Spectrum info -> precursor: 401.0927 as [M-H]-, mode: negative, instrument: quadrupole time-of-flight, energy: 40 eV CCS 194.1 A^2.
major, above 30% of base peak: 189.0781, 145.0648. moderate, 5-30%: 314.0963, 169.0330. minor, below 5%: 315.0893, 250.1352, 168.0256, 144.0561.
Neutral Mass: 402.0998
Precursor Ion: C18H17N4O5S-
Fragments: 189.0781 C9H9N4O-; 169.0330 C8H9O2S-; 144.0561 C8H6N3-
Formula: C18H18N4O5S
Rdbe: 12
Groups: carboxylic acid; aniline nitrogen; sulfonamide; benzene ring
Smiles: Cc1ccc(S(=O)(=O)Nc2cccc(-n3cn[nH]c3=O)c2C)c(C)c1C(=O)O
